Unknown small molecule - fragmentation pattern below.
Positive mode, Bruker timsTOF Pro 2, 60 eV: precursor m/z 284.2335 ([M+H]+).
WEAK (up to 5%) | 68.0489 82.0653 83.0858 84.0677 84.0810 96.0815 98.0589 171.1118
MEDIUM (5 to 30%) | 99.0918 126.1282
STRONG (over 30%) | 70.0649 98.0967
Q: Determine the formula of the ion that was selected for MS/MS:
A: C15H30N3O2+
Q: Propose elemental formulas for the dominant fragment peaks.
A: 126.1282 C8H16N+; 99.0918 C5H11N2+; 98.0967 C6H12N+; 96.0815 C6H10N+; 84.0810 C5H10N+; 82.0653 C5H8N+; 70.0649 C4H8N+
Q: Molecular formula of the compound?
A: C15H29N3O2
Q: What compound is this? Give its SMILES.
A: CC(O)C(=O)N1CCN(CCC2CCCCN2C)CC1
